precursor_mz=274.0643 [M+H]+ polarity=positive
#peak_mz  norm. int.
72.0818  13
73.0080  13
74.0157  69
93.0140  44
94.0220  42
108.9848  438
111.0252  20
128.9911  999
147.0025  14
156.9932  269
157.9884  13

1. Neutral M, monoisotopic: 273.0568
2. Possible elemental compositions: C12H13ClFNO3 (+0.8 ppm), C21H7N (-3.0 ppm), C15H12ClNO2 (+5.0 ppm), C14H12NO3P (+5.7 ppm), C10H10ClF2N5 (-8.3 ppm); 34 CHNOPSFCl formulas within 10 ppm
3. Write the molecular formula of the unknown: C12H13ClFNO3
4. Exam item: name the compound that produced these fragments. 2-[1-(4-chloro-3-fluorophenyl)-N-methylformamido]butanoic acid
5. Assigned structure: Fc1cc(C(=O)N(C)C(CC)C(=O)O)ccc1Cl
6. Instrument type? Bruker timsTOF Pro 2
7. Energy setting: 60 eV
8. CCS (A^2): 157.2
